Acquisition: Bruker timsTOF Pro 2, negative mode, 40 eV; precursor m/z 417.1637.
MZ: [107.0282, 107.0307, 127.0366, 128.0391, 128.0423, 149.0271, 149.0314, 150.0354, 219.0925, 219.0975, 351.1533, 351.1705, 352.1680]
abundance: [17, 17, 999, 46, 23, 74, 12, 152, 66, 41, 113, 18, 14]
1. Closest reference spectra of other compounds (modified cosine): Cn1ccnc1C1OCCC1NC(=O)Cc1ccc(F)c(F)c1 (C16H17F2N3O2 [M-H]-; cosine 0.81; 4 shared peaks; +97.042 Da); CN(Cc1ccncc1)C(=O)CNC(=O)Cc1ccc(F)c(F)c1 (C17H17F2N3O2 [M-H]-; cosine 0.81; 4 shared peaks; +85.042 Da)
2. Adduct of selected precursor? [M+HCOO]-
3. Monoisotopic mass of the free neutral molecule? 372.1649
4. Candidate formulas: C21H22F2N2O2 (+1.5 ppm), C16H28F3O4P (-6.0 ppm), C23H29ClS (-6.3 ppm); 82 CHNOPSFCl formulas within 10 ppm
5. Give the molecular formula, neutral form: C21H22F2N2O2
6. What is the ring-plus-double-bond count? 11
7. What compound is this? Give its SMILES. O=C(Cc1cccc(F)c1F)NC1CCN(C(=O)CCc2ccccc2)C1
